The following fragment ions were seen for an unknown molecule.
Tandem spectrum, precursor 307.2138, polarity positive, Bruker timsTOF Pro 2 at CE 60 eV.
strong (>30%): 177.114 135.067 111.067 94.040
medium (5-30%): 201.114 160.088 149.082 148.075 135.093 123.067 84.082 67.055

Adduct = [M+H]+
Fragments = 201.114 C11H13N4+; 177.114 C9H13N4+; 160.088 C9H10N3+; 135.067 C6H7N4+; 111.067 C4H7N4+; 94.040 C4H4N3+; 84.082 C5H10N+; 67.055 C5H7+
Formula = C16H26N4O2
Smiles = COC1CCCC1Nc1ccnc(NC2CCCC2OC)n1
